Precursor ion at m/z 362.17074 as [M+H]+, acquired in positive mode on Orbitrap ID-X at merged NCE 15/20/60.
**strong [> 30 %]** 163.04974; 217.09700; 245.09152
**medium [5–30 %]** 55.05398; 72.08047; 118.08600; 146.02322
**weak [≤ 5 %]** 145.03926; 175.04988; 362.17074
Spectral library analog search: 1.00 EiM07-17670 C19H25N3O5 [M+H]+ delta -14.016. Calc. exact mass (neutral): 361.1638. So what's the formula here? C18H23N3O5. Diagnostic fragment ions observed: 72.08047 = valine immonium. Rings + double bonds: 9. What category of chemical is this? Organic acids and derivatives / Carboxylic acids and derivatives. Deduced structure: c1cccc2[nH]c(=O)n(C(C(=O)NC(C(=O)O)C(C)C)C(C)C)c(=O)c12.
